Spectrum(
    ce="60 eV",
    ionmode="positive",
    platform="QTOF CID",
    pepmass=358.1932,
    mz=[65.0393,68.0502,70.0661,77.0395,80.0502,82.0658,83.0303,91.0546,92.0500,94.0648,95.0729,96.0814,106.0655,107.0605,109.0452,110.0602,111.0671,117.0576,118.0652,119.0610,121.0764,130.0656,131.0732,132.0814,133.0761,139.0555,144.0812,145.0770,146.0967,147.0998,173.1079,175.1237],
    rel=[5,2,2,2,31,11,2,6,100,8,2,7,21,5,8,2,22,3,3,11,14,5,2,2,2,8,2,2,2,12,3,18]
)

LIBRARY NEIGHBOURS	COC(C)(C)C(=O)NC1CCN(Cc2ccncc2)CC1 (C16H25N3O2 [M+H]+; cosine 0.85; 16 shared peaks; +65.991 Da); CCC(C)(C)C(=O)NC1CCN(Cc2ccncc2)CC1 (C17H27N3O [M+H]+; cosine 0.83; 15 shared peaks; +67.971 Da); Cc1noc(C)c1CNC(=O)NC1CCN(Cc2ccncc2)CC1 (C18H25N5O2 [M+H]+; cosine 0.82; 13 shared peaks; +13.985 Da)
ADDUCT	[M+H]+
NEUTRAL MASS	357.1853
FORMULA	C20H24FN3O2
FRAGMENTS	139.0555 C8H8FO+; 121.0764 C7H9N2+; 111.0671 C6H9NO+; 109.0452 C7H6F+; 106.0655 C7H8N+; 94.0648 C6H8N+; 92.0500 C6H6N+; 82.0658 C5H8N+
DIAGNOSTIC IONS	109.0452 = fluorobenzyl
GROUPS	amide, tertiary amine, benzene ring, pyridine, piperidine, aryl fluoride
SMILES	c1(F)ccc(C)cc1OCC(=O)NC1CCN(Cc2ccncc2)CC1
